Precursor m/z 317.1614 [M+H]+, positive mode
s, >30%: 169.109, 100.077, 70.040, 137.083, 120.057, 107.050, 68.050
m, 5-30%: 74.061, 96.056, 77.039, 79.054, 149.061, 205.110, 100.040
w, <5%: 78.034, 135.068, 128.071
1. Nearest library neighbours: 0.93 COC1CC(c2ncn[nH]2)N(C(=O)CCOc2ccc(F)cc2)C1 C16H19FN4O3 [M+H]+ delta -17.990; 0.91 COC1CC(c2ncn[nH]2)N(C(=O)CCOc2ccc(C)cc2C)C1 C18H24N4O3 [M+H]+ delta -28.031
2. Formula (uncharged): C16H20N4O3
3. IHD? 9
4. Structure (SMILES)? COC1CC(c2ncn[nH]2)N(C(=O)CCOc2ccccc2)C1
5. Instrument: Bruker timsTOF Pro 2
6. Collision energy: 40 eV
7. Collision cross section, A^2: 171.2
